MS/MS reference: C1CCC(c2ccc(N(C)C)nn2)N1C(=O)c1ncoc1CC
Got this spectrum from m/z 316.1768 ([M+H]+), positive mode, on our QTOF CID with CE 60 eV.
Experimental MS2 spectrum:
mz 176.1192 intens 30 "C10H14N3+"
mz 174.1035 intens 16 "C10H12N3+"
mz 161.0957 intens 64
mz 160.0879 intens 54 "C9H10N3+"
mz 146.0722 intens 27 "C8H8N3+"
mz 132.0741 intens 100
mz 131.0617 intens 60 "C8H7N2+"
mz 124.0401 intens 34 "C6H6NO2+"
mz 117.0575 intens 17 "C8H7N+"
mz 116.0501 intens 17 "C8H6N+"
mz 106.0655 intens 29
mz 104.0498 intens 13 "C7H6N+"
mz 93.0576 intens 13
mz 92.0499 intens 8
mz 91.0548 intens 37
mz 82.0654 intens 11 "C5H8N+"
mz 79.0545 intens 14
mz 77.0393 intens 22
